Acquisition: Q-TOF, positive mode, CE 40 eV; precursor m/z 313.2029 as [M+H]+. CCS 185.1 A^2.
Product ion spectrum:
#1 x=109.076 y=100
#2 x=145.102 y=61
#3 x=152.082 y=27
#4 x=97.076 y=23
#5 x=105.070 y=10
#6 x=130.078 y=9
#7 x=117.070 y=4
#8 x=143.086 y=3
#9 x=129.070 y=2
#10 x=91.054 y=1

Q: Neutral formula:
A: C18H24N4O
Q: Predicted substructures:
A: urea; benzene ring; pyrazole
Q: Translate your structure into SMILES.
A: Cc1ccc2c(c1)C(NC(=O)NCc1cnn(C)c1C)C(C)C2
